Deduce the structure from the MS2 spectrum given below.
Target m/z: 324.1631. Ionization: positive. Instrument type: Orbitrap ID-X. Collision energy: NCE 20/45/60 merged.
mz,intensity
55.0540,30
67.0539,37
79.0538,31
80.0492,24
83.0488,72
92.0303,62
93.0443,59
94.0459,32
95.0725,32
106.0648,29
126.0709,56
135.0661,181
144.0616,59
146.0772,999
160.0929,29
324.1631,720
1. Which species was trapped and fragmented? [M+H]+
2. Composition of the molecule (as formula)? C15H19F2N5O
3. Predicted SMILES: Cc1cncnc1-c1noc(CC2CCN(CC(F)F)CC2)n1
